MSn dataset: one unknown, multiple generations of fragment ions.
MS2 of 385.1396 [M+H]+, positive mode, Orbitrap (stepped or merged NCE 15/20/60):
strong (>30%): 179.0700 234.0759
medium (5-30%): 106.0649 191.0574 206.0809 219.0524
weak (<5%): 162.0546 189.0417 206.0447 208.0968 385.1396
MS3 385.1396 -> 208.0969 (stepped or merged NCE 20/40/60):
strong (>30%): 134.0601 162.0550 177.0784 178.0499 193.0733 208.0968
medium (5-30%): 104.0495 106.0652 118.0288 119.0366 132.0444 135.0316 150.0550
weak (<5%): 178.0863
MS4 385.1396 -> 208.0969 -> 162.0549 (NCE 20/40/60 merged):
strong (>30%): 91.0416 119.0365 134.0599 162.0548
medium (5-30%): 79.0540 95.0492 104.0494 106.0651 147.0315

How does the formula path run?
C20H21N2O6+ -(C9H7NO3)-> C11H14NO3+ -(C2H6O)-> C9H8NO2+
Formula	C20H20N2O6
Smiles	COc1cc2cc(C(=O)NC(C(=O)O)c3ccccc3)[nH]c2c(OC)c1OC
